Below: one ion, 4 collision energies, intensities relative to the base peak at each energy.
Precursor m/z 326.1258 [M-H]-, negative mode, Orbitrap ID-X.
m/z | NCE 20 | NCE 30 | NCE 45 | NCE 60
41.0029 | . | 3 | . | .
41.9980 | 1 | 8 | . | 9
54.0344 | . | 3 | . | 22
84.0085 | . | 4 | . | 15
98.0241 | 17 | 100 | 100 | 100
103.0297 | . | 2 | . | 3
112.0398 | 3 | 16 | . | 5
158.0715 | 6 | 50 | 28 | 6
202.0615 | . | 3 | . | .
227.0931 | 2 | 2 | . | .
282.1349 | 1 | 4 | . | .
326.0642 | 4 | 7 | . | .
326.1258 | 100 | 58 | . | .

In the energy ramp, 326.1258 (C16H16N5O3-) starts as the base peak and 98.0241 (C4H4NO2-) ends as it.
1. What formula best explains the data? C16H17N5O3
2. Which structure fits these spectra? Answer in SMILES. Cn1nc(-c2cccnc2)cc1CNC(=O)CN1C(=O)CCC1=O
